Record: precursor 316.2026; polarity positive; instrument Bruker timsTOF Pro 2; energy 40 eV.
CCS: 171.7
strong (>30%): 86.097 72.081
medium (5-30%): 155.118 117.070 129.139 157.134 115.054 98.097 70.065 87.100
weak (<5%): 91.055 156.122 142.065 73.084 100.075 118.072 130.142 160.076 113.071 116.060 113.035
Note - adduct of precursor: [M+H]+
What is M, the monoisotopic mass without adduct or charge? 315.1947
What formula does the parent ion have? C18H26N3O2+
Label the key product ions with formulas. 155.118 C8H15N2O+; 86.097 C5H12N+; 72.081 C4H10N+
Determine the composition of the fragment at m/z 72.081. C4H10N+
Precursor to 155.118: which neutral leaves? C10H11NO
What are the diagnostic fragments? 91.055 = benzyl/tropylium
What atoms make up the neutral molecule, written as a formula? C18H25N3O2
How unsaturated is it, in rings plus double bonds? 8
Functional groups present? lactam; urea; benzene ring
Candidate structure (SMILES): CCCN1CCCN(C(=O)NCC2Cc3ccccc32)CC1=O
